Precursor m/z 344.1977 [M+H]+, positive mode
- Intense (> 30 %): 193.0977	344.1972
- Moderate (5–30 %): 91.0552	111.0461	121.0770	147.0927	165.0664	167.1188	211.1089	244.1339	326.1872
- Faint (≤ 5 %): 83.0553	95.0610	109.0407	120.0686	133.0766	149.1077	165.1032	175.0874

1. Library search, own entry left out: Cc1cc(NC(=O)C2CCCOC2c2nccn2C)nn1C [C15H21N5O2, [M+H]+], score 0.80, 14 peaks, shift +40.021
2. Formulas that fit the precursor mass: C19H25N3O3 (+2.4 ppm), C15H31ClFNO4 (-6.2 ppm), C19H28ClF2N (+7.5 ppm), C24H25NO (-9.3 ppm); 39 CHNOPSFCl formulas within 10 ppm
3. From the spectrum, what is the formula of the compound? C19H25N3O3
4. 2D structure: Cn1ccnc1C1OCCCC1C(=O)N(CCO)Cc1ccccc1
5. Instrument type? Bruker timsTOF Pro 2
6. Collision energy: 20/40/60 eV combined
7. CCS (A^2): 176.8
